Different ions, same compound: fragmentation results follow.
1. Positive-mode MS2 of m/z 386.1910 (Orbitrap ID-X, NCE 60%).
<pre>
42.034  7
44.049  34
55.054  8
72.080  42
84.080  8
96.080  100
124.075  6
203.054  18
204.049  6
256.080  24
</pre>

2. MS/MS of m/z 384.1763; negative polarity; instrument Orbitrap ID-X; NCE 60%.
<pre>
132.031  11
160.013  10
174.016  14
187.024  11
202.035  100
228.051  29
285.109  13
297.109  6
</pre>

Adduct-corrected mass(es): 385.1837 from 386.1910 as [M+H]+; 385.1836 from 384.1763 as [M-H]-.
formula	C16H22F3N7O
fragments	from the [M+H]+ precursor, 256.080 C10H9F3N5+; 96.080 C6H10N+; 84.080 C5H10N+; 72.080 C4H10N+; 44.049 C2H6N+
smiles	C1CN(CC(=O)NCCC)CCC1Nc1cc(C(F)(F)F)nc2ncnn12
